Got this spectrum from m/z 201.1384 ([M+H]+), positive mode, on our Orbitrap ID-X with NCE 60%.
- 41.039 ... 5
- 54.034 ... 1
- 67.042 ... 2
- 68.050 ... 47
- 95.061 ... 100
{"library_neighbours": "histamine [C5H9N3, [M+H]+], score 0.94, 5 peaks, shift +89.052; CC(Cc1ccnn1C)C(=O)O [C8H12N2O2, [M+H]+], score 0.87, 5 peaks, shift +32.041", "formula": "C13H16N2", "fragments": "95.061 C5H7N2+", "rdbe": "7", "class": "Benzenoids > Benzene and substituted derivatives > Xylenes", "smiles": "Cc1cccc(C(C)c2cnc[nH]2)c1C"}
